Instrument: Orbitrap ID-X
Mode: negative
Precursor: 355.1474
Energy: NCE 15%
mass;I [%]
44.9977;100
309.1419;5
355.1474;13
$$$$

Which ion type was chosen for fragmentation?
[M+HCOO]-
So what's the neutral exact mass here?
310.1493
Which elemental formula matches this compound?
C16H20F2N2O2
Calculated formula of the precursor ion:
C17H21F2N2O4-
Write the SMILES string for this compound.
O=C(NCc1ccc2c(c1)COC2)NC1CCC(F)(F)CC1
